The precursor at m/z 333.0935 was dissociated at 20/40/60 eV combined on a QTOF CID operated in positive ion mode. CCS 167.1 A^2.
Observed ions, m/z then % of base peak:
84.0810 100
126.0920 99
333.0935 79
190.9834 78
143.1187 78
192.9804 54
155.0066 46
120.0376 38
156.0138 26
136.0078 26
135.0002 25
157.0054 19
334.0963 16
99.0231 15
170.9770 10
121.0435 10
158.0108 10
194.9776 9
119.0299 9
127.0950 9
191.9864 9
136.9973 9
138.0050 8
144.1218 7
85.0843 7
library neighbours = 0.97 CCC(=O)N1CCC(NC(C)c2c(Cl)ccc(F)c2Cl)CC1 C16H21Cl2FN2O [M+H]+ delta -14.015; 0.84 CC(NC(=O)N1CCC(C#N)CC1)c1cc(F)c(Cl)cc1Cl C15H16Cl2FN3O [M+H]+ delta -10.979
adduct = [M+H]+
formula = C15H19Cl2FN2O
precursor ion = C15H20Cl2FN2O+
diagnostic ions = 84.0810 = tetrahydropyridinium (piperidine type)
smiles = c1(C(C)NC2CCN(C(C)=O)CC2)c(Cl)ccc(F)c1Cl
name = 1-(4-{[1-(2,6-dichloro-3-fluorophenyl)ethyl]amino}piperidin-1-yl)ethan-1-one
